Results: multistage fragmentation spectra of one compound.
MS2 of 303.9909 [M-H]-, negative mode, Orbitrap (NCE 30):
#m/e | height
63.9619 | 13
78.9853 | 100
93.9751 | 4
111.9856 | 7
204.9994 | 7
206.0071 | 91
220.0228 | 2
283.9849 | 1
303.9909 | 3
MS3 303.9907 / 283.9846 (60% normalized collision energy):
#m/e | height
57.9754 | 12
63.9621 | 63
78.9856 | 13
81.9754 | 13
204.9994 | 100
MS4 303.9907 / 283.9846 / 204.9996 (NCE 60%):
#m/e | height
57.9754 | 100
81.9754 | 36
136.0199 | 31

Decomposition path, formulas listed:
C11H8F2NO3S2-, minus FH gives C11H7FNO3S2-, minus CH3O2S gives C10H4FNOS-
Formula: C11H9F2NO3S2
Smiles: c1cc(F)cc(F)c1Oc1ccsc1NS(C)(=O)=O
